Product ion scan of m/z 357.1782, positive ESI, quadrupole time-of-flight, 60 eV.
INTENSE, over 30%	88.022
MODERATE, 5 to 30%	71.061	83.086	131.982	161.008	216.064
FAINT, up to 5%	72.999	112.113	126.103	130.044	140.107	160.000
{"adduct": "[M+H]+", "formula": "C16H28N4OS2", "smiles": "CC(C)C(Sc1nnc(N(C)C)s1)C(=O)N(C)C1CCCCC1"}
